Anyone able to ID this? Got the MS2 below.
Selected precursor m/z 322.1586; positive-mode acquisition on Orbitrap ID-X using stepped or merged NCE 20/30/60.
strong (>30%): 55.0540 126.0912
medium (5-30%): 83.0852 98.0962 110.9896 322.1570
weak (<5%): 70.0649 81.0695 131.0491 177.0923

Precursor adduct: [M+H]+. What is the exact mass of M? 321.1511. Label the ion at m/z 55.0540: C4H7+. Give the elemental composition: C16H23N3O2S. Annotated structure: O=C(c1cccs1)N1CCN(C(=O)N2CCCCCC2)CC1.
